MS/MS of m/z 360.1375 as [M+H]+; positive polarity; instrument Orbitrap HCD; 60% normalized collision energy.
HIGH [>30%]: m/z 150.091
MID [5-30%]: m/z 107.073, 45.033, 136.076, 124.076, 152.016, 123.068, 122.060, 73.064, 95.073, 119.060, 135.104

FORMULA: C18H21N3O3S
CLASS: Organoheterocyclic compounds > Benzimidazoles > Sulfinylbenzimidazoles
SMILES: COCCCOc1ccnc(C[S+]([O-])c2nc3ccccc3[nH]2)c1C
NAME: Rabeprazole
